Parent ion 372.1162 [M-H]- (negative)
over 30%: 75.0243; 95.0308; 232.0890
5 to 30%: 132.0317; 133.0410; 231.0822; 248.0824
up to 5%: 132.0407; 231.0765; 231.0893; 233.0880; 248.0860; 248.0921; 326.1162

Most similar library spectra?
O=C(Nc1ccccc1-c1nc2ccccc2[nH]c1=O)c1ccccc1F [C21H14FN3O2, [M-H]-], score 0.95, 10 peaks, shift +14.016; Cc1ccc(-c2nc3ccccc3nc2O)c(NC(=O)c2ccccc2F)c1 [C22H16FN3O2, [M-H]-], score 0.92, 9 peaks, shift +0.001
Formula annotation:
C22H16FN3O2
Which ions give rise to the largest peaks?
248.0824 C15H10N3O-, 95.0308 C6H4F-, 75.0243 C6H3-
Annotated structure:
Cc1ccc(NC(=O)c2cccc(F)c2)c(-c2nc3ccccc3nc2O)c1
Instrument:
Bruker timsTOF Pro 2
Which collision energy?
60 eV
CCS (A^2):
191.5
